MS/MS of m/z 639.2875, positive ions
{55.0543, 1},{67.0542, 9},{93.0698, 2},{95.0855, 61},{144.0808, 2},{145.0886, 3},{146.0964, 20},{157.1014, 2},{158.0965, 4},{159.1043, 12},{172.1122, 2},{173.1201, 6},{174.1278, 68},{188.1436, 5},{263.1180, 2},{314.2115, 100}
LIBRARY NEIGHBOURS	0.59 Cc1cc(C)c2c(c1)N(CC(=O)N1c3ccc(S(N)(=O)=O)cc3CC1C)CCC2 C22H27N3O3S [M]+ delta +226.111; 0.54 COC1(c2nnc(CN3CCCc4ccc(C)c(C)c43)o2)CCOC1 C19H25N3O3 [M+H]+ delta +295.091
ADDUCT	[M+H]+
FORMULA	C31H36F6N6O2
CLASS	Organoheterocyclic compounds > Benzazepines
SMILES	Cc1cc(C)c2c(c1)C(N(Cc1cc(C(F)(F)F)cc(C(F)(F)F)c1)c1nnn(C)n1)CCCN2CC1CCC(C(=O)O)CC1
NAME	Evacetrapib
INSTRUMENT	Orbitrap ID-X
COLLISION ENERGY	NCE 15/20/60 merged
